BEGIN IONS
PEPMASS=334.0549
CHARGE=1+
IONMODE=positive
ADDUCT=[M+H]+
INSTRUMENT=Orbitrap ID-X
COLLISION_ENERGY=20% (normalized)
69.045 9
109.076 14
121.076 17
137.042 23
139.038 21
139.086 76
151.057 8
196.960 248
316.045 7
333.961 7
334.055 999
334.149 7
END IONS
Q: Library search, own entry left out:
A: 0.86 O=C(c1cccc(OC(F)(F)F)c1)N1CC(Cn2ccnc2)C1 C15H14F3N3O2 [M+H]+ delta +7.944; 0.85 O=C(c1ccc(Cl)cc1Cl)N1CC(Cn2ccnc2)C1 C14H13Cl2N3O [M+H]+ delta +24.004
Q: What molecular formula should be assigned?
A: C15H16BrN3O
Q: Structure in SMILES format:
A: c1ccc(C(=O)N2CC(Cn3ccnc3)C2)c(C)c1Br
